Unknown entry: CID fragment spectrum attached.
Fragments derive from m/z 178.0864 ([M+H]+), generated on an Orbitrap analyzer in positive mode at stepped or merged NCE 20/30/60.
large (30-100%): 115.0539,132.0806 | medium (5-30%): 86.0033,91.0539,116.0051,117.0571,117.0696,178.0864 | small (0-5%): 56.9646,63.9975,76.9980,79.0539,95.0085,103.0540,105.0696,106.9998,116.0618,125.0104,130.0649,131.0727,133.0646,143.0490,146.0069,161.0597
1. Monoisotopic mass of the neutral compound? 177.0790
2. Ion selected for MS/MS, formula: C10H12NO2+
3. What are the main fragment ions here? 132.0806 C9H10N+; 117.0696 C9H9+; 117.0571 C8H7N+; 115.0539 C9H7+; 91.0539 C7H7+
4. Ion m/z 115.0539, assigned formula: C9H7+
5. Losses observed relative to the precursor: CH2O2 (formic acid (or H2O + CO)) to 132.0806
6. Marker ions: 91.0539 = benzyl/tropylium
7. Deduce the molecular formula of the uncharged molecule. C10H11NO2
8. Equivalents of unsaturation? 6
9. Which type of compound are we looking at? Carboxylic acids and derivatives
10. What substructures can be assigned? carboxylic acid; primary amine; benzene ring
11. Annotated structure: NC1(C(=O)O)Cc2ccccc2C1
